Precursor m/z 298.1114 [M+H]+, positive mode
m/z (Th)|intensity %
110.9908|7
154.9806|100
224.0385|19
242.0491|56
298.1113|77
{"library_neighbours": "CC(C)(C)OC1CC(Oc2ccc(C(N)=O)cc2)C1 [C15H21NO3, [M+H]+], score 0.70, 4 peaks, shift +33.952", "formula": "C14H19NO4S", "fragments": "242.0491 C10H12NO4S+; 224.0385 C10H10NO3S+; 154.9806 C6H3O3S+; 110.9908 C5H3OS+", "neutral_losses": "C4H8 (butene) to 242.0491", "rdbe": "6", "smiles": "CC(C)COC1CCN(C(=O)c2ccc(C(=O)O)s2)C1", "instrument": "Bruker timsTOF Pro 2", "collision_energy": "20 eV", "ccs": "171.3"}
